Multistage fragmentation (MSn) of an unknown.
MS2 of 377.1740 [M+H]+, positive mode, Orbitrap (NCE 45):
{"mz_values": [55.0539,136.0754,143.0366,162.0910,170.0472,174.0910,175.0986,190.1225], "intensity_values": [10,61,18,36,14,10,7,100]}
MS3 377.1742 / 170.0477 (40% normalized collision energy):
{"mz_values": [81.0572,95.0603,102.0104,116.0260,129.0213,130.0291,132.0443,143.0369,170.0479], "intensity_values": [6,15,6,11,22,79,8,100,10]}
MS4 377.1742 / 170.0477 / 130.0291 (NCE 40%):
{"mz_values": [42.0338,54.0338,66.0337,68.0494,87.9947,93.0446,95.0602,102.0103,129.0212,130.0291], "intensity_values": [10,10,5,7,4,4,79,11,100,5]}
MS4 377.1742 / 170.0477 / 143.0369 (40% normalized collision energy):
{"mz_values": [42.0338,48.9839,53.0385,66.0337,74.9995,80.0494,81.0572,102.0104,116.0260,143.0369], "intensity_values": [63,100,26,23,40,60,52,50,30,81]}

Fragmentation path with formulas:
C19H26ClN4O2+, minus C12H17NO2 gives C7H9ClN3+, minus C2H2N gives C5H7ClN2+
C19H26ClN4O2+, minus C12H17NO2 gives C7H9ClN3+, minus CHN gives C6H8ClN2+
What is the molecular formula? C19H25ClN4O2
What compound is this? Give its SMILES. COc1ccccc1N1CCC(NC(=O)Cn2nc(C)c(Cl)c2C)CC1
